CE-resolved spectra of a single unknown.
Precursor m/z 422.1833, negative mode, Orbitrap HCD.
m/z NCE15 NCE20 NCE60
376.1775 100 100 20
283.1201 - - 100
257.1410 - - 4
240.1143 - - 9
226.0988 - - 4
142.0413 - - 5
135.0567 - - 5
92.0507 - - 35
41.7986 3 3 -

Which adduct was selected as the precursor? [M+HCOO]-
Top-ranked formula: C21H23N5O2
Structure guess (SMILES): O=C(c1ccc2nc[nH]c2c1)N1CCC(Cn2nc3c(cc2=O)CCC3)CC1
